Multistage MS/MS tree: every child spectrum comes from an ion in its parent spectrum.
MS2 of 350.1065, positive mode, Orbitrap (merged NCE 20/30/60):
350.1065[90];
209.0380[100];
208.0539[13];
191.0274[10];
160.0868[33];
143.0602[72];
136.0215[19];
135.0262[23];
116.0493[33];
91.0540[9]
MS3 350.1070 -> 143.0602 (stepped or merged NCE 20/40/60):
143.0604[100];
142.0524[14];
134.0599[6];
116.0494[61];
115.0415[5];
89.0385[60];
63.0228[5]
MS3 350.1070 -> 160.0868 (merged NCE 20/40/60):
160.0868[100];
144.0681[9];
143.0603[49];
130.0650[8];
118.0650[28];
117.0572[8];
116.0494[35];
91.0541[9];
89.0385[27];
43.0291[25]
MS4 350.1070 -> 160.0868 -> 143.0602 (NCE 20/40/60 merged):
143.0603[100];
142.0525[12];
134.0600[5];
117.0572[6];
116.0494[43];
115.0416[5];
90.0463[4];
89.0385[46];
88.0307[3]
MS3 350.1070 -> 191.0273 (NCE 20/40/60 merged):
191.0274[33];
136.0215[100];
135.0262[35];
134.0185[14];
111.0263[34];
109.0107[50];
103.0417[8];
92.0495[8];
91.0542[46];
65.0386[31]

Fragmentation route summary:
C18H16N5OS+ -(C9H9N3OS)-> C9H7N2+
C18H16N5OS+ -(C9H6N2OS)-> C9H10N3+ -(H3N)-> C9H7N2+
C18H16N5OS+ -(C9H9N3)-> C9H7N2OS+
{"adduct": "[M+H]+", "formula": "C18H15N5OS", "smiles": "Cc1ccc(-c2cc(C(=O)NN=Cc3c[nH]c4ccccc34)n[nH]2)s1"}
